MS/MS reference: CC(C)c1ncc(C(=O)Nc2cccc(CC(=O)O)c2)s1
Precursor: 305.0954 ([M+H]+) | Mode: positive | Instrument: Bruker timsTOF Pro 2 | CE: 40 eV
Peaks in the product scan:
83.991 4
86.007 11
94.065 2
104.050 4
112.022 28
113.030 95
126.038 26
128.053 63
130.066 3
132.045 100
139.009 3
147.027 4
154.032 8
162.038 16
172.022 3
190.033 12
217.043 3
243.060 3
244.067 5
259.091 9
